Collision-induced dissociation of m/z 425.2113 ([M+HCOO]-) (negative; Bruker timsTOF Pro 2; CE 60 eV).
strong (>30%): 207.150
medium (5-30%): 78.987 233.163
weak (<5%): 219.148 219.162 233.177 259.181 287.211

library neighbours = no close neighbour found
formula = C20H32N2O3S
smiles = O=C(CN1CCS(=O)(=O)CC1C1CCC1)NC1C2CC3CC(C2)CC1C3
